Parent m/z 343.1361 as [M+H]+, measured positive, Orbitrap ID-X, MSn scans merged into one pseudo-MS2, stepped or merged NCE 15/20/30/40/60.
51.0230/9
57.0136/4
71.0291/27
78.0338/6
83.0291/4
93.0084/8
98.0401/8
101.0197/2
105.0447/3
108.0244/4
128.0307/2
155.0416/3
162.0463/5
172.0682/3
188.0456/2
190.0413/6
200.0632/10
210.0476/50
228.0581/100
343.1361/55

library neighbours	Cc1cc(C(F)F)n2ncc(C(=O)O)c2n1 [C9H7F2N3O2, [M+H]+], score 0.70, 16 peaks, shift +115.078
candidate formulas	C14H21F3O6 (-0.6 ppm), C18H16F2N4O (-1.2 ppm), C15H23ClN4OS (+2.1 ppm), C21H15FN4 (+2.2 ppm), C12H21ClF6N2 (-2.7 ppm); 33 CHNOPSFCl formulas within 5 ppm
formula	C18H16F2N4O
smiles	Cc1cc(C(F)F)n2ncc(C(=O)N3CCc4ccccc4C3)c2n1
